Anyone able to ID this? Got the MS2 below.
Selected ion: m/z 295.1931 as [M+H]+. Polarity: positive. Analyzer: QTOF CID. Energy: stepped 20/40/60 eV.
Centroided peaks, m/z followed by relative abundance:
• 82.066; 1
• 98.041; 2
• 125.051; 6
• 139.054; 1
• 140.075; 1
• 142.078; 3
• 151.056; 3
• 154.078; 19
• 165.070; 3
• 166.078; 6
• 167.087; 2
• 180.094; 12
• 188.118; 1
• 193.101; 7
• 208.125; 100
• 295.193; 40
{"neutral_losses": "C4H9NO (morpholine) to 208.125", "formula": "C15H23FN4O", "groups": "tertiary amine; aniline nitrogen; morpholine; pyrrolidine; pyrimidine; aryl fluoride", "smiles": "CCc1ncnc(N2CCCC2CN2CCOCC2)c1F"}
